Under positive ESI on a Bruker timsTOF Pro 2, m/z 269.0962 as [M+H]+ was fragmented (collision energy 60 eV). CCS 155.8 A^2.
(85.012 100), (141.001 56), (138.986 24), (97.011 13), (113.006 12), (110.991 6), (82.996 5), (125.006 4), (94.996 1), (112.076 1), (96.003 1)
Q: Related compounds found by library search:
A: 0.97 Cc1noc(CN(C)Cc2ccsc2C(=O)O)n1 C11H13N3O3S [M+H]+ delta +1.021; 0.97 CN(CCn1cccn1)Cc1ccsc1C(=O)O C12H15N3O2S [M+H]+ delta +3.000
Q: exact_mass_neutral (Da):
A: 268.0882
Q: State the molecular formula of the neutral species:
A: C12H16N2O3S
Q: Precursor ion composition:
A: C12H17N2O3S+
Q: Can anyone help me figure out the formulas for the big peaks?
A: 141.001 C6H5O2S+, 138.986 C6H3O2S+, 85.012 C4H5S+
Q: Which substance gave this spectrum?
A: 3-[(2,2-dimethyl-3-oxopiperazin-1-yl)methyl]thiophene-2-carboxylic acid
Q: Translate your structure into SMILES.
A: CC1(C)C(=O)NCCN1Cc1ccsc1C(=O)O
